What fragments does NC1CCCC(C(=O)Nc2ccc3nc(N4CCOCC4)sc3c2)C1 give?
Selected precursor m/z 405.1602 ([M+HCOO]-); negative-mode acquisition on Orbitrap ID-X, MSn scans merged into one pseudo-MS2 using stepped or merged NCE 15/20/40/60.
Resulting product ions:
Short (up to 5%): [190.0079 / 234.0701]
Medium (5 to 30%): [44.9977 / 189.0364 / 216.0235 / 359.1542]
Tall (over 30%): [61.9878]
